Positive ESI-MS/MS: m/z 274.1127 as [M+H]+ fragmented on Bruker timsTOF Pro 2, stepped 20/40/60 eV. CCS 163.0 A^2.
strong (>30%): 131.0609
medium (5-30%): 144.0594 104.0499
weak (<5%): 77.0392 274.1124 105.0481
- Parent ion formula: C13H16N5S+
- Anything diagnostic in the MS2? 77.0392 = phenyl
- Formula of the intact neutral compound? C13H15N5S
- Rings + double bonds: 9
- What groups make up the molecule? benzene ring; imidazole
- What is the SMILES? CC(C)c1nsc(NCc2ccc3[nH]cnc3c2)n1
